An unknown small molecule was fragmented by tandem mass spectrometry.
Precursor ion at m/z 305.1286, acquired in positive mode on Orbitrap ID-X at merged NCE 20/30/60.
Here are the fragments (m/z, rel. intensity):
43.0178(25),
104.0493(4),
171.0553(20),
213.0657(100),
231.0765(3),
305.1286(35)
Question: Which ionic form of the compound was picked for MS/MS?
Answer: [M+H]+
Question: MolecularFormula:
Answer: C19H16N2O2
Question: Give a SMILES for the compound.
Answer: CC(=O)c1nn(-c2ccccc2)cc1C(=O)c1ccc(C)cc1
